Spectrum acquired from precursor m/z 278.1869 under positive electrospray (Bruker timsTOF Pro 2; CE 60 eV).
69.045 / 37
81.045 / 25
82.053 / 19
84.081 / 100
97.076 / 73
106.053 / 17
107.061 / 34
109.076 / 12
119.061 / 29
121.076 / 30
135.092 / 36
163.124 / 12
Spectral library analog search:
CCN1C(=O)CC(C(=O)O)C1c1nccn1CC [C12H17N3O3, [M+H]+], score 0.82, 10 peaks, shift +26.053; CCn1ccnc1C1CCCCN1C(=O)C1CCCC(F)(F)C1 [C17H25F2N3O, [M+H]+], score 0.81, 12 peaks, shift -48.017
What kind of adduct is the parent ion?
[M+H]+
Possible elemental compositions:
C12H24FN3O3 (-2.0 ppm), C15H23N3O2 (+2.2 ppm), C13H28NO3P (-3.8 ppm), C10H24ClN7 (+5.2 ppm); 7 CHNOPSFCl formulas within 10 ppm
Molecular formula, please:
C15H23N3O2
Formula, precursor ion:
C15H24N3O2+
Assigned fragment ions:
97.076 C5H9N2+; 84.081 C5H10N+; 69.045 C3H5N2+
Which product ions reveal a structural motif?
84.081 = tetrahydropyridinium (piperidine type)
Enter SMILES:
c1cnc(C2CCCCN2C(=O)C2CCOC2)n1CC
